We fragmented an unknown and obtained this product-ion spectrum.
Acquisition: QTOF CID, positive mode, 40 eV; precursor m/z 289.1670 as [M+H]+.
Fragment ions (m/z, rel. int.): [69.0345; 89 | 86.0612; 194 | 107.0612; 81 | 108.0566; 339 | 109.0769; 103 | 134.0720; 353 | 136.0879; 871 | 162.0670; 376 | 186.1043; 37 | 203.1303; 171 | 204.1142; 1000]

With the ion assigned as [M+H]+, the free molecule has mass 289.1670 - 1.0073 = 288.1597.
10 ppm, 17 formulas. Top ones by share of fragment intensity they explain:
C12H21FN4O3 -0.2 ppm, 100%
C8H20N10S +1.4 ppm, 92%
C13H25N2O3P -1.9 ppm, 100%
C14H25ClN2O2 -2.5 ppm, 98%
C15H20N4O2 +3.8 ppm, 100%
Equal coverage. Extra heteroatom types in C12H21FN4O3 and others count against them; C15H20N4O2 stands (+3.8 ppm, RDBE 8).
Main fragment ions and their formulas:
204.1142 C11H14N3O+, loss of C4H7NO
203.1303 C11H15N4+, loss of C4H6O2
162.0670 C8H8N3O+, loss of C7H13NO
136.0879 C7H10N3+, loss of C8H11NO2
134.0720 C7H8N3+, loss of C8H13NO2
108.0566 C5H6N3+, loss of C10H15NO2
86.0612 C4H8NO+, loss of C11H13N3O
Our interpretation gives 4-(cyclopropylformamido)-N-(2-cyclopropylpyrimidin-5-yl)butanamide (C15H20N4O2): O=C(CCCNC(=O)C1CC1)Nc1cnc(C2CC2)nc1
